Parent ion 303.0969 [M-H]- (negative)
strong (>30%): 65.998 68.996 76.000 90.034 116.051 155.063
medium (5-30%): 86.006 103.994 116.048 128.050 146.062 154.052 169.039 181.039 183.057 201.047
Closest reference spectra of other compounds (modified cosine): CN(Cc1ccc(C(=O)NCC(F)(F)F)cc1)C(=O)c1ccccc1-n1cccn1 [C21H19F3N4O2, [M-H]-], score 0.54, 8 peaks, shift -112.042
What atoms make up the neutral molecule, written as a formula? C13H15F3N2O3
What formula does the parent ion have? C13H14F3N2O3-
Identify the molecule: methyl 2-({2-methyl-5-[(2,2,2-trifluoroethyl)carbamoyl]phenyl}amino)acetate
Write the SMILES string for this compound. COC(=O)CNc1cc(C(=O)NCC(F)(F)F)ccc1C
Which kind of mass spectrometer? Bruker timsTOF Pro 2
Energy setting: 60 eV
CCS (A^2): 169.5
